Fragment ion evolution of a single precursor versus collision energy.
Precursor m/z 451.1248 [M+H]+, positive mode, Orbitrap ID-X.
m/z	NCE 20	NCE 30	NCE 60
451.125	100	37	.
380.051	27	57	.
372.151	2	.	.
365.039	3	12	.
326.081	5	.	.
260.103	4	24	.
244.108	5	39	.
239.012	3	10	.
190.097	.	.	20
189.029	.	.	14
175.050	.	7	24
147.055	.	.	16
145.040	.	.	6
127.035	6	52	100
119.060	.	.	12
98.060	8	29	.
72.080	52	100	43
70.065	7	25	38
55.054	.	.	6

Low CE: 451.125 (C20H21F2N4O4S+) most intense. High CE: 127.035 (C7H5F2+) most intense.
Fragments: 380.051 C16H12F2N3O4S+, 244.108 C13H14N3O2+, 190.097 C10H12N3O+, 175.050 C9H7N2O2+, 147.055 C8H7N2O+, 127.035 C7H5F2+, 119.060 C7H7N2+, 98.060 C5H8NO+
Formula: C20H20F2N4O4S
Name: N-[(2,5-DIFLUOROPHENYL)METHYL]-2-METHYL-5-[4-(PYRROLIDINE-1-CARBONYL)-1H-PYRAZOL-5-YL]FURAN-3-SULFONAMIDE
Smiles: Cc1oc(-c2[nH]ncc2C(=O)N2CCCC2)cc1S(=O)(=O)NCc1cc(F)ccc1F
